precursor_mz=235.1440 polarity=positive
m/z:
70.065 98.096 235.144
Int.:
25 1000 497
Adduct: [M+H]+
Formula: C13H18N2O2
Smiles: CN1CCC(Nc2ccccc2C(=O)O)CC1
Instrument: Orbitrap ID-X
Collision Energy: NCE 20%
